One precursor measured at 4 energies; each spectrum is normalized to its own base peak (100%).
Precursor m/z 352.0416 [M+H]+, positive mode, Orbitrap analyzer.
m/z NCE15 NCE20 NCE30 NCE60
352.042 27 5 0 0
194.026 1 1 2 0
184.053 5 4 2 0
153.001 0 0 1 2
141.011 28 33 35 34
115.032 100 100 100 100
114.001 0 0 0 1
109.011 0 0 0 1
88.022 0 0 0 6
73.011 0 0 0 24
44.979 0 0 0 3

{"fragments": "141.011 C5H5N2OS+; 115.032 C4H7N2S+", "formula": "C14H13N3O4S2", "smiles": "Cc1cnc(NC(=O)C2=C(O)c3ccccc3S(=O)(=O)N2C)s1", "name": "meloxicam"}
